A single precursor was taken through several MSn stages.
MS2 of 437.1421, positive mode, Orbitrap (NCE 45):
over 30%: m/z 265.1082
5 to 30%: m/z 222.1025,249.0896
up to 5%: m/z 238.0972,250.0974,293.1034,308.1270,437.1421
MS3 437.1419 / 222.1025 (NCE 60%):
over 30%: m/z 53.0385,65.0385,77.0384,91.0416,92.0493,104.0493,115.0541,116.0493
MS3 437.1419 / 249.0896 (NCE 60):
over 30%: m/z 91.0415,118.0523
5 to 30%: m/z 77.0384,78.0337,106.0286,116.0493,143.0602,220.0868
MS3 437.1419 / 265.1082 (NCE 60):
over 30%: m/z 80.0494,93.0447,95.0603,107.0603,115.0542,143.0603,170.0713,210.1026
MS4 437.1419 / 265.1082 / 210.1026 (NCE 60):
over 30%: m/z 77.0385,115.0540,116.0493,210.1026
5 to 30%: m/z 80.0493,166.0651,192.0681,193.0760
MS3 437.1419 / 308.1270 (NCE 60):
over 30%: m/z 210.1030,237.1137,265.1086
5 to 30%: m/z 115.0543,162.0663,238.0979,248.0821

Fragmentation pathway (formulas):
C23H19F2N4O3+, minus C9H7F2NO3 gives C14H12N3+
C23H19F2N4O3+, minus C8H8F2NO2 gives C15H11N3O+
C23H19F2N4O3+, minus C8H6F2O2 gives C15H13N4O+, minus C2HNO gives C13H12N3+
{"adduct": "[M+H]+", "formula": "C23H18F2N4O3", "smiles": "O=C(COc1ccc(F)c(F)c1)N1CCc2c(nc3cc(-c4ccccc4)[nH]n3c2=O)C1"}
